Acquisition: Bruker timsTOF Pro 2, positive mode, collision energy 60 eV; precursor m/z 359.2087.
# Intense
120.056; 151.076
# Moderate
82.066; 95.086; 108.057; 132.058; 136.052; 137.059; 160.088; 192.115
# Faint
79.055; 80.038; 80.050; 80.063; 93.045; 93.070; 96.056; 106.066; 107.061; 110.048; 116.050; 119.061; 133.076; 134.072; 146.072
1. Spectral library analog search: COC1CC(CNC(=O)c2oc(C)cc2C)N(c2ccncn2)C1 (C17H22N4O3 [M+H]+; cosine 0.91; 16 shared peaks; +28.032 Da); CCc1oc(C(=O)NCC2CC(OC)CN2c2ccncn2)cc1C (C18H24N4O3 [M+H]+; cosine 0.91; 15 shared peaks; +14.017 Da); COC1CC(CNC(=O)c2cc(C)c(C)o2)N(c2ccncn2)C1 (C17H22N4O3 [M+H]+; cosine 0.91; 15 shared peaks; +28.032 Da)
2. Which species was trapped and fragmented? [M+H]+
3. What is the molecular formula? C19H26N4O3
4. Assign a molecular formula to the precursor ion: C19H27N4O3+
5. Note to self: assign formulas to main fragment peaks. 192.115 C10H14N3O+, 160.088 C9H10N3+, 151.076 C9H11O2+, 137.059 C8H9O2+, 136.052 C6H6N3O+, 120.056 C6H6N3+, 108.057 C5H6N3+, 95.086 C7H11+
6. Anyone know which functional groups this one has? amide; methoxy; pyrrolidine; furan; pyrimidine
7. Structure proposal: CCc1cc(C(=O)NCC2CC(OC)CN2c2ccncn2)oc1CC
